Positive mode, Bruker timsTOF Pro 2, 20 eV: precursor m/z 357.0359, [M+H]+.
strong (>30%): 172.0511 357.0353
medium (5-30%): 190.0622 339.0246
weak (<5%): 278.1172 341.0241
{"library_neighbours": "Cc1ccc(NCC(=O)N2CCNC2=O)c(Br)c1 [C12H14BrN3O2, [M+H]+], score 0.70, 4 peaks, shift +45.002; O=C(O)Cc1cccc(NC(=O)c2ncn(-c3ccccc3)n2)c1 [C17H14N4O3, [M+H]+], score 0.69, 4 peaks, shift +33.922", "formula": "C16H13BrN4O", "fragments": "339.0246 C16H12BrN4+, 172.0511 C9H6N3O+", "neutral_losses": "H2O (water) to 339.0246", "smiles": "Cc1ccc(NC(=O)c2ncn(-c3ccccc3)n2)c(Br)c1", "name": "N-(2-bromo-4-methylphenyl)-1-phenyl-1H-1,2,4-triazole-3-carboxamide"}
